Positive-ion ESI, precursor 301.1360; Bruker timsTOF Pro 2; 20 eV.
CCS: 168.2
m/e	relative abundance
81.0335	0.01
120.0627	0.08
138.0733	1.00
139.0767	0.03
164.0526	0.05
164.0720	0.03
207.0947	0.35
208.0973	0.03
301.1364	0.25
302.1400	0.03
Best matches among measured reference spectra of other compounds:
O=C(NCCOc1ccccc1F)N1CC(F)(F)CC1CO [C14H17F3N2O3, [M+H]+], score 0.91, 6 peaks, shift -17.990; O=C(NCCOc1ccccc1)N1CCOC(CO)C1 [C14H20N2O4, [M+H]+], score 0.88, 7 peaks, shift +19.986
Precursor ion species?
[M+H]+
Formulas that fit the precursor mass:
C14H18F2N2O3 (+0.6 ppm), C7H15F3N8O2 (+5.7 ppm), C15H25O2PS (-8.5 ppm); 38 CHNOPSFCl formulas within 10 ppm
Q: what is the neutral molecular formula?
C14H18F2N2O3
The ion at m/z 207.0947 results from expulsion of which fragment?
C6H6O
Which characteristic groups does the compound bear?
alcohol, urea, benzene ring, pyrrolidine
Which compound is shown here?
4,4-difluoro-2-(hydroxymethyl)-N-(2-phenoxyethyl)pyrrolidine-1-carboxamide
Can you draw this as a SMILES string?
O=C(NCCOc1ccccc1)N1CC(F)(F)CC1CO
